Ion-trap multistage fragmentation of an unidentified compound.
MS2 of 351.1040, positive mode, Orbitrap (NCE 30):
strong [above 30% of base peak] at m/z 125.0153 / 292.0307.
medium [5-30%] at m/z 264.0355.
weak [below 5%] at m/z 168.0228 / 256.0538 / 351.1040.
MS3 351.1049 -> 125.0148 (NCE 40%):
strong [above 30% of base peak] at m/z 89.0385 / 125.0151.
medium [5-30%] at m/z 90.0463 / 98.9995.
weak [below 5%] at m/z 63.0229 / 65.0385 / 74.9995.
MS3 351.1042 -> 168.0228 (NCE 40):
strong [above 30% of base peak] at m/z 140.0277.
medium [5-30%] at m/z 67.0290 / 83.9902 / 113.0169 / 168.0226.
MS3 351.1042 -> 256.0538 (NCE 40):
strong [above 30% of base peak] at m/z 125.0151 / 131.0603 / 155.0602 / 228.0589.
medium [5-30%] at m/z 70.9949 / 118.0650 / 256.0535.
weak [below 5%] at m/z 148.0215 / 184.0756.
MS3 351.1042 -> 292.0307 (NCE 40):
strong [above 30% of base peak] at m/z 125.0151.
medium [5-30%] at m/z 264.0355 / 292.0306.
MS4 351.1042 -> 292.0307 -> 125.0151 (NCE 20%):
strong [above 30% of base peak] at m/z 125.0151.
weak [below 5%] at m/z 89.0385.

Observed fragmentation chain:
C16H20ClN4OS+ -(C9H14N4OS)-> C7H6Cl+
C16H20ClN4OS+ -(C10H14ClN)-> C6H6N3OS+
C16H20ClN4OS+ -(C3H10ClN)-> C13H10N3OS+
C16H20ClN4OS+ -(C3H9N)-> C13H11ClN3OS+ -(C6H5N3OS)-> C7H6Cl+
Adduct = [M+H]+
Formula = C16H19ClN4OS
Class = Thioethers / Aryl thioethers
Smiles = CCCNC(=O)CSc1cc(NCc2ccc(Cl)cc2)ncn1
